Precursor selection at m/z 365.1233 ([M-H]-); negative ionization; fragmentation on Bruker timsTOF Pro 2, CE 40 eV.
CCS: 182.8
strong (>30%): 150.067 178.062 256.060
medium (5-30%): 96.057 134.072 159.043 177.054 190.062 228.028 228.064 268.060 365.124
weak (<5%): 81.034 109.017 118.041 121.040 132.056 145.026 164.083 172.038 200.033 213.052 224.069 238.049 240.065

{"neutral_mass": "366.1304", "precursor_ion": "C17H16F3N4O2-", "fragments": "268.060 C13H9F3NO2-, 256.060 C12H9F3NO2-, 228.064 C11H9F3NO-, 178.062 C8H8N3O2-, 150.067 C7H8N3O-", "formula": "C17H17F3N4O2", "rdbe": "10", "groups": "amide, lactam, benzene ring, pyrazole, trifluoromethyl", "name": "N-(1-methyl-1H-pyrazol-5-yl)-5-oxo-1-{[3-(trifluoromethyl)phenyl]methyl}pyrrolidine-3-carboxamide", "smiles": "c1(CN2CC(C(=O)Nc3ccnn3C)CC2=O)cccc(C(F)(F)F)c1"}
